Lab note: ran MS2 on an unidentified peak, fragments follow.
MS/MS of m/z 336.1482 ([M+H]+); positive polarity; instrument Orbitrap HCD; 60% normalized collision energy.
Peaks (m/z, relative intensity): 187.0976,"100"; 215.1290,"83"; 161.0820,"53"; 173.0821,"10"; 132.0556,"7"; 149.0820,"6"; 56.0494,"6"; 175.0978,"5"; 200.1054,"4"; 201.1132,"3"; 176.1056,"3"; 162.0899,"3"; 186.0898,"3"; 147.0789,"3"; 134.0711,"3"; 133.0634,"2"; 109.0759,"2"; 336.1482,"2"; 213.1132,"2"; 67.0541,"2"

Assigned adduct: [M+H]+. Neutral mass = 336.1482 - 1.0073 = 335.1409 Da.
formula_candidates=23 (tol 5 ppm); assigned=C15H21N5O2S; error=-2.0 ppm; rdbe=8
Top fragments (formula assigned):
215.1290 C12H15N4+, loss of C3H7NO2S
200.1054 C11H12N4+, loss of C4H10NO2S
187.0976 C10H11N4+, loss of C5H11NO2S
175.0978 C9H11N4+, loss of C6H11NO2S
173.0821 C9H9N4+, loss of C6H13NO2S
161.0820 C8H9N4+, loss of C7H13NO2S
149.0820 C7H9N4+, loss of C8H13NO2S
132.0556 C7H6N3+, loss of C8H16N2O2S
56.0494 C3H6N+, loss of C12H16N4O2S
Substructure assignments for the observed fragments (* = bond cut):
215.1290 *C1CCCN(c2ncnc3c2ccn3C)C1
200.1054 *C1CCCN(c2ncnc3c2ccn3*)C1
149.0820 *N(*)c1ncnc2c1ccn2C
132.0556 *c1ncnc2c1ccn2C
Formula C15H21N5O2S - structure c12ccn(C)c1ncnc2N1CCCC(NS(=O)(=O)C2CC2)C1.
